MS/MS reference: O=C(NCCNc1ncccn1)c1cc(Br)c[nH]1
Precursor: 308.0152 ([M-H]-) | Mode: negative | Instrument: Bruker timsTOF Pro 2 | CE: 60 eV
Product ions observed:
78.9190=1.000;94.0410=0.768;168.9407=0.187;143.9454=0.120;92.0268=0.069
CCS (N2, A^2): 166.3
